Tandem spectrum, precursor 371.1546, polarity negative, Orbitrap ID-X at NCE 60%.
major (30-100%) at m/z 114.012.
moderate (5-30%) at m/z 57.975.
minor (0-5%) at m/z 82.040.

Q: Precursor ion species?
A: [M-H]-
Q: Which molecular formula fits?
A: C19H24N4O2S
Q: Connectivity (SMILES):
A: Cc1cccc(C(c2sc3nc(C)nn3c2O)N2CC(C)OC(C)C2)c1
